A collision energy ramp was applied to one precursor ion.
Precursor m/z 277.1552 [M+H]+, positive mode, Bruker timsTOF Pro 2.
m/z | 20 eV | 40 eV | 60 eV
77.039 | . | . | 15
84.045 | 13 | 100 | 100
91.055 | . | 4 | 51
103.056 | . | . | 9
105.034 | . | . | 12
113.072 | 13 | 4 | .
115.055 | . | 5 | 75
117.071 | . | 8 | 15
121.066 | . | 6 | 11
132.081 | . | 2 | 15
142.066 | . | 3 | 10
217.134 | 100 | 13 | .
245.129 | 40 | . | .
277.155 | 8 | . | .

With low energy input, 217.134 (C13H17N2O+) is the prominent product ion; with high energy input, 84.045 (C4H6NO+) is.
Question: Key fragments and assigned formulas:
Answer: 245.129 C14H17N2O2+; 217.134 C13H17N2O+; 132.081 C9H10N+; 121.066 C8H9O+; 117.071 C9H9+; 115.055 C9H7+; 113.072 C5H9N2O+; 84.045 C4H6NO+
Question: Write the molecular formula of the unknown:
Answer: C15H20N2O3
Question: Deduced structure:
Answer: c1(C(C)(CNC(=O)N2CCC2)C(=O)OC)ccccc1
